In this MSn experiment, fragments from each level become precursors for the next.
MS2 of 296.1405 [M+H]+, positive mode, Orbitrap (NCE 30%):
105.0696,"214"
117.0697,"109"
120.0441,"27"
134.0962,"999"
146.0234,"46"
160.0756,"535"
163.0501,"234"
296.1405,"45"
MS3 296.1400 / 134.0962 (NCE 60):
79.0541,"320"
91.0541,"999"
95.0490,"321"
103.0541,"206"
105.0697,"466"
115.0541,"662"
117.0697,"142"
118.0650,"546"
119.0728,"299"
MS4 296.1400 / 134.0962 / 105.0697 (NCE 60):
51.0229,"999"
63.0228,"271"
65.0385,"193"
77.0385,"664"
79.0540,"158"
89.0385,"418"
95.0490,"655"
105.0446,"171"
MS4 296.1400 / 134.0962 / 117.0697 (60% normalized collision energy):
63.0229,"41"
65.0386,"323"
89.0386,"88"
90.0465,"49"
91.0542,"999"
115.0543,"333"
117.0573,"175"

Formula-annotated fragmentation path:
C17H18N3O2+, minus C8H6N2O2 gives C9H12N+, minus CH3N gives C8H9+
C17H18N3O2+, minus C8H6N2O2 gives C9H12N+, minus H3N gives C9H9+
{"formula": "C17H17N3O2", "smiles": "NC(=O)c1ccc(NC(=O)N2CCc3ccccc3C2)cc1"}
